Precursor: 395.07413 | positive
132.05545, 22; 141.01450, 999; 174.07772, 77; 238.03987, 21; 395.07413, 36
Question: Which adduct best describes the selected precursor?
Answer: [M+H]+
Question: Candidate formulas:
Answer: C17H16ClFN4O2S (+0.5 ppm), C16H16FN4O3PS (+1.0 ppm), C15H12F2N6O3S (+2.3 ppm), C10H13ClF2N10OS (+4.4 ppm), C16H5F3N10 (+4.5 ppm); 109 CHNOPSFCl formulas within 5 ppm
Question: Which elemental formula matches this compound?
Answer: C15H12F2N6O3S
Question: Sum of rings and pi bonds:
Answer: 12
Question: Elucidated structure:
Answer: Nc1nc(Nc2ccc(S(N)(=O)=O)cc2)nn1C(=O)c1c(F)cccc1F
Question: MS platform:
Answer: Orbitrap ID-X
Question: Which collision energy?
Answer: NCE 20/30/60 merged
